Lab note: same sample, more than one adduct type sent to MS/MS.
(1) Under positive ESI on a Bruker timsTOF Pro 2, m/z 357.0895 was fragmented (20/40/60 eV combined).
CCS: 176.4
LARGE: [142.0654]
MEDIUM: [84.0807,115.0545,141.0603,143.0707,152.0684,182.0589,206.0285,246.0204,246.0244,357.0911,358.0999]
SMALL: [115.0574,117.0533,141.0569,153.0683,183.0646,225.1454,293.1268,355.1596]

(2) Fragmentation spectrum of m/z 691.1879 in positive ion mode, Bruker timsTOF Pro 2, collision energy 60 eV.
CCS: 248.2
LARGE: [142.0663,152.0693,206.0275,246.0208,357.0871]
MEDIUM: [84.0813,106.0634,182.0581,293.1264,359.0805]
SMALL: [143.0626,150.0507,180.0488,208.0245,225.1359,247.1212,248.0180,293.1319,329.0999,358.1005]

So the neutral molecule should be 334.1003 from 357.0895 as [M+Na]+, 334.0993 from 691.1879 as [2M+Na]+.
{"formula": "C16H18N2O4S", "fragments": "from the [2M+Na]+ precursor, 152.0693 C6H11NNaO2+, 142.0663 C5H13NNaS+, 106.0634 C5H9NNa+, 84.0813 C5H10N+", "name": "2-methyl-1-[(quinolin-8-yl)methanesulfonyl]pyrrolidine-2-carboxylic acid", "smiles": "CC1(C(=O)O)CCCN1S(=O)(=O)Cc1cccc2cccnc12"}
